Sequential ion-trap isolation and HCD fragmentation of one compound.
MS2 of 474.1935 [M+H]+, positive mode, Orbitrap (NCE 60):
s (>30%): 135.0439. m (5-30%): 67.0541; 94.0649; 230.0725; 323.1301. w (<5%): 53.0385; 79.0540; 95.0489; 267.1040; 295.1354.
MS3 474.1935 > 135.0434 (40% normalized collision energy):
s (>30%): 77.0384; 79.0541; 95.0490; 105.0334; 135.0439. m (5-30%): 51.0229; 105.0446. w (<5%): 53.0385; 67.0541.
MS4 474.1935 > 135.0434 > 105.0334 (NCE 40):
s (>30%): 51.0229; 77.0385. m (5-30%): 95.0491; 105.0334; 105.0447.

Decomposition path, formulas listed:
C26H25FN5O3+ -(C18H18FN5O)-> C8H7O2+ -(CH2O)-> C7H5O+
Formula: C26H24FN5O3
Smiles: O=C(NCc1ccc2c(c1)OCO2)C1CCCN(c2nccn3nc(-c4ccc(F)cc4)cc23)C1
Name: N-[(2H-1,3-BENZODIOXOL-5-YL)METHYL]-1-[2-(4-FLUOROPHENYL)PYRAZOLO[1,5-A]PYRAZIN-4-YL]PIPERIDINE-3-CARBOXAMIDE
